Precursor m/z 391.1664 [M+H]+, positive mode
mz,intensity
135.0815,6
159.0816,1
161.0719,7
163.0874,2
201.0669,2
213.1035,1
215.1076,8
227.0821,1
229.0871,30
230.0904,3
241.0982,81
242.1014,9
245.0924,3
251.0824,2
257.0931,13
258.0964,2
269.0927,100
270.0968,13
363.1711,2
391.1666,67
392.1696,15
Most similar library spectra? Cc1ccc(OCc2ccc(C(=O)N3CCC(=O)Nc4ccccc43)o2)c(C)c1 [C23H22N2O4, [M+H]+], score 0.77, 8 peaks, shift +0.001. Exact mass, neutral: 390.1580. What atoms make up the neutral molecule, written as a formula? C23H22N2O4. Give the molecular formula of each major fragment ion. 269.0927 C15H13N2O3+; 257.0931 C14H13N2O3+; 245.0924 C13H13N2O3+; 241.0982 C14H13N2O2+; 229.0871 C14H13O3+; 161.0719 C9H9N2O+; 135.0815 C9H11O+. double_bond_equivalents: 14. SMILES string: C1(=O)CN(C(=O)c2ccc(COc3ccc(C)cc3C)o2)c2ccccc2N1C. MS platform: Bruker timsTOF Pro 2. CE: 20 eV. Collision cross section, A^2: 195.0.
